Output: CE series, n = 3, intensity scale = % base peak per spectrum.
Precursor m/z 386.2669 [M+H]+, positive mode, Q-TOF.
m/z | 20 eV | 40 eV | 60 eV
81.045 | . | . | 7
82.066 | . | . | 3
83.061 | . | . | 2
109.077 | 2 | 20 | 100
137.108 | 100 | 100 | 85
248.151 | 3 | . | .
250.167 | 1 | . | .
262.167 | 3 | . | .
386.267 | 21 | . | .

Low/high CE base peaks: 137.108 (C8H13N2+) / 109.077 (C6H9N2+).
FORMULA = C20H31N7O
SMILES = CCc1c(CNC2CCN(c3nc(C(=O)NC)nc(C)c3C)C2)cnn1CC
